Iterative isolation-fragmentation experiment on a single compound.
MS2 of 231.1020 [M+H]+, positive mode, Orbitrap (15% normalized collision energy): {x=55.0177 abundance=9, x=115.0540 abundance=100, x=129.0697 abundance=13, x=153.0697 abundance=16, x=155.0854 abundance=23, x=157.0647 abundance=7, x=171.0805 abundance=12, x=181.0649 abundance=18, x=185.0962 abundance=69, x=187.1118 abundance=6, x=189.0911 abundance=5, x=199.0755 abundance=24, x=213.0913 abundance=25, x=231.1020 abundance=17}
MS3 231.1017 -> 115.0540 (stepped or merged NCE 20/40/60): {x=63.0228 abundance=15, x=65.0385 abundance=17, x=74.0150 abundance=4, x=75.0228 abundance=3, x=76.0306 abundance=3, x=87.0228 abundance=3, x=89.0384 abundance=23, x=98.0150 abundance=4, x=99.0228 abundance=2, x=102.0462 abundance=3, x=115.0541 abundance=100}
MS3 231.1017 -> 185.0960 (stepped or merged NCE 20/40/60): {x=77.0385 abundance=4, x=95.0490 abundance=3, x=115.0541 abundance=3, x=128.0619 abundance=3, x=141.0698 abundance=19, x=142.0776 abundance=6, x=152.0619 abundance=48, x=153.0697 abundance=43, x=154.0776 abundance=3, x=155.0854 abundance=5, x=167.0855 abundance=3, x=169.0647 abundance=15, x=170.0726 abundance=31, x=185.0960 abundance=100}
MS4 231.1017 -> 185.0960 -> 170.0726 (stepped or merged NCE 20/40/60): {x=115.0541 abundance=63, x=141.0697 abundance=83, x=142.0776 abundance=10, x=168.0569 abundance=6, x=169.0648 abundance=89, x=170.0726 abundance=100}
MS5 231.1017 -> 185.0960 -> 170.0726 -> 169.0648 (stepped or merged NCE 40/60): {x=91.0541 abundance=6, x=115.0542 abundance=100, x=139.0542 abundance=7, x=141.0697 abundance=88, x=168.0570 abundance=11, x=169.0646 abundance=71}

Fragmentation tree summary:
C14H15O3+ -(C5H8O3)-> C9H7+
C14H15O3+ -(CH2O2)-> C13H13O+ -(CH3)-> C12H10O+ -(H)-> C12H9O+
Formula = C14H14O3
Class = Kavalactones
Smiles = COC1=CC(=O)OC(C=Cc2ccccc2)C1
Name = Kawain
Main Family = Piperaceae
